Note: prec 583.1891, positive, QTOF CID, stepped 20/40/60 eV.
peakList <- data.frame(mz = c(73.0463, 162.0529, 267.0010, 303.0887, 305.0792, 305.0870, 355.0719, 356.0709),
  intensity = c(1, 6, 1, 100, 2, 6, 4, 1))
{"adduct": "[2M+Na]+", "neutral_mass": "280.0994", "formula": "C12H16N4O2S", "rdbe": "7"}
